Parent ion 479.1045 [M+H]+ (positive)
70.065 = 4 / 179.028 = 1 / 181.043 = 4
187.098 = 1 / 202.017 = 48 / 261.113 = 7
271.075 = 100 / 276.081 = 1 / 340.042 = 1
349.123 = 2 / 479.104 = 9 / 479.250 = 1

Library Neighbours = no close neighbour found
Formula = C20H22N4O6S2
Precursor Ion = C20H23N4O6S2+
Fragments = 271.075 C11H15N2O4S+; 202.017 C7H8NO4S+; 181.043 C8H9N2OS+; 70.065 C4H8N+
Smiles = COC(=O)c1cc(S(=O)(=O)N2CCCC2C(=O)Nc2nc3ccc(OC)cc3s2)cn1C
Instrument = Orbitrap ID-X
Collision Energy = NCE 30
